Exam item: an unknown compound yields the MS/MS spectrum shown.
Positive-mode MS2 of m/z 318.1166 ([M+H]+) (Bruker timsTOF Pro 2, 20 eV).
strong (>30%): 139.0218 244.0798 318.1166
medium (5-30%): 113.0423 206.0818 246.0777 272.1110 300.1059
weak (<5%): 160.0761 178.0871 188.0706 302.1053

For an [M+H]+ ion, the uncharged species has mass 318.1166 - 1.0073 = 317.1093 Da.
The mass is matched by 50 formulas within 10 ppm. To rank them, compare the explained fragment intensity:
C17H19NO3S +2.4 ppm, 96%
C12H20ClN5OS +5.1 ppm, 84%
C10H16FN7O2S +7.3 ppm, 79%
C8H21FN5O3PS +2.0 ppm, 77%
Only C17H19NO3S explains m/z 272.1110, assigning it to C16H18NOS+; C12H20ClN5OS does not.
Fragment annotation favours C17H19NO3S, with a +2.4 ppm error and RDBE of 9.
Peak-by-peak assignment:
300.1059 C17H18NO2S+, loss of water (H2O)
272.1110 C16H18NOS+, loss of formic acid (or H2O + CO) (CH2O2)
244.0798 C14H14NOS+, loss of C3H6O2
206.0818 C11H12NO3+, loss of C6H8S
139.0218 C7H7OS+, loss of C10H13NO2
113.0423 C6H9S+, loss of C11H11NO3
Fragmentation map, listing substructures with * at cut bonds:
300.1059 *C(=O)C(C)Cc1ccc(NC(=O)c2csc(C)c2C)cc1
272.1110 *C(C)Cc1ccc(NC(=O)c2csc(C)c2C)cc1
244.0798 *Cc1ccc(NC(=O)c2csc(C)c2C)cc1
206.0818 *C(=O)Nc1ccc(CC(C)C(=O)O)cc1
Formula C17H19NO3S - structure c1(CC(C)C(=O)O)ccc(NC(=O)c2csc(C)c2C)cc1.
